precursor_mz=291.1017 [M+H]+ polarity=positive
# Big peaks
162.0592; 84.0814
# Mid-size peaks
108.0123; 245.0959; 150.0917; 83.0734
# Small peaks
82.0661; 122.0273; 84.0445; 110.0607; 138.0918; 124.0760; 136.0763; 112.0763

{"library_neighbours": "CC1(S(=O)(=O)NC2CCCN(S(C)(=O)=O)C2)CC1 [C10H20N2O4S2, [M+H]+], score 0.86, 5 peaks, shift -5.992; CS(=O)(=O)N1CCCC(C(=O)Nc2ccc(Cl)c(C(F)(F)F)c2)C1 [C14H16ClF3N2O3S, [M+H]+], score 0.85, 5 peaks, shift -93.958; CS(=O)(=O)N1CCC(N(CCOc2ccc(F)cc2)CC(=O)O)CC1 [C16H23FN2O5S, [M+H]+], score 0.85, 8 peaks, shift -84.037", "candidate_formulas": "C8H19FN2O6S (-1.2 ppm), C9H12F2N6O3 (+1.8 ppm), C11H18N2O5S (+2.7 ppm), C13H16F2O5 (-7.4 ppm), C10H21F2O3PS (+9.4 ppm); 45 CHNOPSFCl formulas within 10 ppm", "formula": "C11H18N2O5S", "precursor_ion": "C11H19N2O5S+", "diagnostic_ions": "84.0814 = tetrahydropyridinium (piperidine type)", "groups": "carboxylic acid, amide, sulfonamide, piperidine", "smiles": "C1CC(C(=O)NC2(C(=O)O)CC2)CN(S(C)(=O)=O)C1", "instrument": "Bruker timsTOF Pro 2", "collision_energy": "40 eV"}
